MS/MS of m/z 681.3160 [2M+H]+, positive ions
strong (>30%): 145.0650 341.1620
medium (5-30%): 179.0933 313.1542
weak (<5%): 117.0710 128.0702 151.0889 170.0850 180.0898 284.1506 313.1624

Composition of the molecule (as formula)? C18H20N4O3
Name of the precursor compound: (3R,4S)-3-(2,3-dihydro-1H-indene-4-amido)-4-(1H-1,2,3-triazol-1-yl)cyclopentane-1-carboxylic acid
Proposed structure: O=C(NC1CC(C(=O)O)CC1n1ccnn1)c1cccc2c1CCC2
Instrument: Bruker timsTOF Pro 2
CE: 40 eV
CCS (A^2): 251.7
